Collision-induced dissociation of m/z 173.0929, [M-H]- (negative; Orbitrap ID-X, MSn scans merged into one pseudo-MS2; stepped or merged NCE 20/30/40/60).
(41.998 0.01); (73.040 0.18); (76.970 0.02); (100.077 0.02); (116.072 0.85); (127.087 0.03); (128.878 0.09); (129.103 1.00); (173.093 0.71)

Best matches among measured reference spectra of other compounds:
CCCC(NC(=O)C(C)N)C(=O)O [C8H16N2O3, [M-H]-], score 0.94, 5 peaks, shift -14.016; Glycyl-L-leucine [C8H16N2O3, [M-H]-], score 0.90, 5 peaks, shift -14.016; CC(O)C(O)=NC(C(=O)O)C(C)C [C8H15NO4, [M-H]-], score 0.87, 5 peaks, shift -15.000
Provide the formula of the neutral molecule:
C7H14N2O3
Product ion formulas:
129.103 C6H13N2O-; 127.087 C6H11N2O-; 116.072 C5H10NO2-; 73.040 C2H5N2O-
Which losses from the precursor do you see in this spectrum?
CO2 (carbon dioxide) to 129.103; CH2O2 (formic acid (or H2O + CO)) to 127.087
Molecule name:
Glycyl-L-valine
What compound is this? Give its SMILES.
CC(C)C(NC(=O)CN)C(=O)O
